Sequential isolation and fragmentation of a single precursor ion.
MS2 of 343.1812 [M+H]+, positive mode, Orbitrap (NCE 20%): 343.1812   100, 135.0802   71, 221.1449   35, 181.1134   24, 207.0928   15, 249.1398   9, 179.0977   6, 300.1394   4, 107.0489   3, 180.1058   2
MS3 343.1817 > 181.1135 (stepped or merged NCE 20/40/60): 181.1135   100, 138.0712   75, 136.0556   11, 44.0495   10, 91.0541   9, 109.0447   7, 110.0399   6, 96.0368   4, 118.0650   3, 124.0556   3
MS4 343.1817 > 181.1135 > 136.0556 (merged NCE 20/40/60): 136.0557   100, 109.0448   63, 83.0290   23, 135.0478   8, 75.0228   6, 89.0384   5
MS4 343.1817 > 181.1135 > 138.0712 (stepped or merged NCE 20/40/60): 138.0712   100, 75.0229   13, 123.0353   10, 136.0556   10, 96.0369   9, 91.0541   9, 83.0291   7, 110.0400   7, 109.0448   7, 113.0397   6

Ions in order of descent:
C20H24FN2O2+ -(C10H10O2)-> C10H14FN2+ -(C2H7N)-> C8H7FN+
C20H24FN2O2+ -(C10H10O2)-> C10H14FN2+ -(C2H5N)-> C8H9FN+
formula: C20H23FN2O2
name: 1-(4-fluorophenyl)-4-(2-phenoxybutanoyl)piperazine
smiles: CCC(Oc1ccccc1)C(=O)N1CCN(c2ccc(F)cc2)CC1
